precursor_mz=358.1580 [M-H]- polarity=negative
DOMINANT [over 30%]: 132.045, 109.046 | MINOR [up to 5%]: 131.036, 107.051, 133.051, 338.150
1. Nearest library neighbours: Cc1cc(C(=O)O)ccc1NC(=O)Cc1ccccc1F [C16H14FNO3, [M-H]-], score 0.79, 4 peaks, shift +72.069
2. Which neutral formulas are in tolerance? C19H22FN3O3 (+2.1 ppm), C22H21N3O2 (+5.3 ppm), C9H26FN9OS2 (-9.2 ppm), C15H18FN9O (+9.6 ppm); 65 CHNOPSFCl formulas within 10 ppm
3. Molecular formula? C19H22FN3O3
4. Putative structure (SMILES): c1ccc(F)c(CC(=O)NCC2CC(c3nc(C4CC4)no3)CC2O)c1
5. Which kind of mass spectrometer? Bruker timsTOF Pro 2
6. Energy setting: 40 eV
7. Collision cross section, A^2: 194.0
